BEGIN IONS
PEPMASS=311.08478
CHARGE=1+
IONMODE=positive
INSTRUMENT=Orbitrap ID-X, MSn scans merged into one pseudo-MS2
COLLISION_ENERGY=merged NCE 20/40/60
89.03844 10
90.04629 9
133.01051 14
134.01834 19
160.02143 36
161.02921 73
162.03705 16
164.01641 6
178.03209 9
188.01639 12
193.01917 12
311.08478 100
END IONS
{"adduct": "[M+H]+", "neutral_mass": "310.0776", "candidate_formulas": "C8H18Cl2F2N4O2 (+0.1 ppm), C17H14N2O2S (-0.3 ppm), C14H18ClF3S (+1.7 ppm), C9H18N4O4S2 (+1.8 ppm), C12H9F3N6O (-4.8 ppm); 33 CHNOPSFCl formulas within 5 ppm", "formula": "C17H14N2O2S", "smiles": "COc1ccc(NC(=O)c2ccc(-c3ccsc3)nc2)cc1", "name": "N-(4-METHOXYPHENYL)-6-(THIOPHEN-3-YL)PYRIDINE-3-CARBOXAMIDE"}
